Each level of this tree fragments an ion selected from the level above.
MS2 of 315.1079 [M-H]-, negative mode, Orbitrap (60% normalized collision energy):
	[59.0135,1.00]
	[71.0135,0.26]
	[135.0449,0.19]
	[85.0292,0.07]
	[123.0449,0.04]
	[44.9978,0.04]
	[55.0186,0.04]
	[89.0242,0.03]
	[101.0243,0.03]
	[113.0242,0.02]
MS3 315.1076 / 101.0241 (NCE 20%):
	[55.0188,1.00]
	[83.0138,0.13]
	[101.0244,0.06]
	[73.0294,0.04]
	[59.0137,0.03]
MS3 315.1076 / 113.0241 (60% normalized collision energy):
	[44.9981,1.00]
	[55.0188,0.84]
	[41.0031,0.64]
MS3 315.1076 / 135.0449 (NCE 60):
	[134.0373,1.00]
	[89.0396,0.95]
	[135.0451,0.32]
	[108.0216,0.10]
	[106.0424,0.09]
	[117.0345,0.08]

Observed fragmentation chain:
C14H19O8-, minus C10H14O5 gives C4H5O3-
C14H19O8-, minus C9H14O5 gives C5H5O3-
C14H19O8-, minus C6H12O6 gives C8H7O2-
{"formula": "C14H20O8", "name": "dopaol beta-D-glucoside", "smiles": "OCC1OC(OCCc2ccc(O)c(O)c2)C(O)C(O)C1O"}
